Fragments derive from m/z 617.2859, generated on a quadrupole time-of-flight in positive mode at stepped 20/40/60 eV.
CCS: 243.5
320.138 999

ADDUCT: [2M+Na]+
FORMULA: C17H19N3O2
